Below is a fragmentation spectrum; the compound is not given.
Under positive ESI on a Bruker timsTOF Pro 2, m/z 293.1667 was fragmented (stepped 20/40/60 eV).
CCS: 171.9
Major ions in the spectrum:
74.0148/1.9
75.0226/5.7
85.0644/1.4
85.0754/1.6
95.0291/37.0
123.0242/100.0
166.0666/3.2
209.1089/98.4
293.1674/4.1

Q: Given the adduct [M+H]+, what is the neutral mass? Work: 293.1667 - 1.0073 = 292.1594 Da.
15 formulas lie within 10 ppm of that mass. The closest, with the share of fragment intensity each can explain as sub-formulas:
C9H21FN8S +0.1 ppm, 58%
C16H21FN2O2 +2.5 ppm, 100%
C19H20N2O +6.4 ppm, 85%
C9H18F2N8O +7.7 ppm, 56%
Only C16H21FN2O2 explains m/z 95.0291, assigning it to C6H4F+; C19H20N2O does not.
Top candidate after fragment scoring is C16H21FN2O2 at +2.5 ppm with RDBE 7.
Identify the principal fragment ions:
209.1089 C11H14FN2O+, loss of C5H8O
166.0666 C9H9FNO+, loss of C7H13NO
123.0242 C7H4FO+, loss of C9H18N2O
95.0291 C6H4F+, loss of C10H18N2O2
75.0226 C6H3+, loss of C10H19FN2O2
Spectrum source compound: C1CN(C(=O)C(C)CC)CCN1C(=O)c1ccc(F)cc1, C16H21FN2O2.
